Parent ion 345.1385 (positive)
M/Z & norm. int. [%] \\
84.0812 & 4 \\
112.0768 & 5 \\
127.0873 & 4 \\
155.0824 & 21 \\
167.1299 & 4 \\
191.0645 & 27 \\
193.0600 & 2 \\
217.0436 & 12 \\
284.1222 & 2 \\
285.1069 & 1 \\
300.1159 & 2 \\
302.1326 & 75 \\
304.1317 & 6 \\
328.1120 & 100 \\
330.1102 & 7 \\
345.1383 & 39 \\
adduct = [M+H]+
candidate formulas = C17H20N4O2S (+1.5 ppm), C11H25ClN4O4S (+7.9 ppm), C10H25N4O5PS (+8.4 ppm), C13H16N10S (+9.3 ppm); 73 CHNOPSFCl formulas within 10 ppm
formula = C17H20N4O2S
precursor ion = C17H21N4O2S+
fragments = 328.1120 C17H18N3O2S+, 302.1326 C16H20N3OS+, 217.0436 C11H9N2OS+, 191.0645 C10H11N2S+, 155.0824 C7H11N2O2+, 127.0873 C6H11N2O+, 112.0768 C6H10NO+, 84.0812 C5H10N+
neutral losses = H3N (ammonia) to 328.1120; CHNO (isocyanic acid) to 302.1326
smiles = Cc1csc(-c2cccc(NC(=O)C3CCCN(C(N)=O)C3)c2)n1
name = N3-[3-(4-methyl-1,3-thiazol-2-yl)phenyl]piperidine-1,3-dicarboxamide
instrument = Bruker timsTOF Pro 2
collision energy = 20 eV
ccs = 175.8
